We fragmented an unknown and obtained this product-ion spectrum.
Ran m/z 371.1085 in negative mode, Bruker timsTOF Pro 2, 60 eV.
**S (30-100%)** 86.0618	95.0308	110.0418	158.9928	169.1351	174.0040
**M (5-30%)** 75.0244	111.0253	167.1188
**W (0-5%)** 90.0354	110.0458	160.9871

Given [M-H]-, one obtains M = 371.1085 + 1.0073 = 372.1158 Da.
Elemental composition C16H21FN2O5S (+0.7 ppm, RDBE 7), picked from 128 formulas within 10 ppm.
Consistent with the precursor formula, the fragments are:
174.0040 C6H5FNO2S-, loss of C10H15NO3
169.1351 C9H17N2O-, loss of C7H3FO4S
158.9928 C6H4FO2S-, loss of C10H16N2O3
95.0308 C6H4F-, loss of C10H16N2O5S
86.0618 C4H8NO-, loss of C12H12FNO4S
Portions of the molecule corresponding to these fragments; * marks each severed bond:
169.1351 *N1CCCC(NC(=O)C(C)C)C1
158.9928 *c1cc(F)cc(S(*)(=O)=O)c1
95.0308 *c1cc(*)cc(F)c1
86.0618 *NC(=O)C(C)C
Compound: CC(C)C(=O)NC1CCCN(S(=O)(=O)c2cc(F)cc(C(=O)O)c2)C1; Formula: C16H21FN2O5S
